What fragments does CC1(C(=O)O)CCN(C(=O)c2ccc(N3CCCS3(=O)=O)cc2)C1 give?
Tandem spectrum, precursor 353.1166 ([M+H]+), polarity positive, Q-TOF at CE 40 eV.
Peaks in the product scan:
122.0717 2
132.0449 23 C8H6NO+
148.0872 3
160.0761 2 C10H10NO+
177.1142 4
224.0382 100 C10H10NO3S+
226.0354 7
CCS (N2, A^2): 186.3
